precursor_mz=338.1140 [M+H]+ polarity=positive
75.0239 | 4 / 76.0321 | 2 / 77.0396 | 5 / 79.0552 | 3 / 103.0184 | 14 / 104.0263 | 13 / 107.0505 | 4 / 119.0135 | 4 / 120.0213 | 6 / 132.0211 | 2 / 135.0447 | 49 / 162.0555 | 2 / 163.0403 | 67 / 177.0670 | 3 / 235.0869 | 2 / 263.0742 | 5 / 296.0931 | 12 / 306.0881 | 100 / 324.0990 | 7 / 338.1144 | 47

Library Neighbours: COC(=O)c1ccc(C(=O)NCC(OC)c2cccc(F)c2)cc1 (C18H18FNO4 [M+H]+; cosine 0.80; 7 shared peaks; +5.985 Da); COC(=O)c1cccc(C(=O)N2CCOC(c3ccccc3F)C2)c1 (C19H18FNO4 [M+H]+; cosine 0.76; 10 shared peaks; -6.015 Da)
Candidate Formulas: C18H15N3O4 (+1.4 ppm), C13H16ClN7O2 (+3.9 ppm), C12H17F2N3O6 (-5.4 ppm), C13H21F2N3OS2 (-8.0 ppm); 69 CHNOPSFCl formulas within 10 ppm
Formula: C18H15N3O4
Diagnostic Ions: 77.0396 = phenyl
Smiles: COC(=O)c1ccc(C(=O)Nc2ccc(-c3nnco3)cc2C)cc1
Name: methyl 4-{[2-methyl-4-(1,3,4-oxadiazol-2-yl)phenyl]carbamoyl}benzoate
Instrument: Bruker timsTOF Pro 2
Collision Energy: 20/40/60 eV combined
Ccs: 188.4
